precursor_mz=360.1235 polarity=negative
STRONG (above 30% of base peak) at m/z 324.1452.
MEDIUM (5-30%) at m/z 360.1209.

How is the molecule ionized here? [M+Cl]-
State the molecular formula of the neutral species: C17H19N5O2
Name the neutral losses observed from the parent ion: ClH (hydrogen chloride) to 324.1452
Compound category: Isoquinolines and derivatives / Isoquinoline quinones
Translate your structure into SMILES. C(CN)Nc1ccc(NCCN)c2c1C(=O)c1ccncc1C2=O
Identify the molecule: Pixantrone
Which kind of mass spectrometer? Orbitrap ID-X
Energy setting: NCE 15%
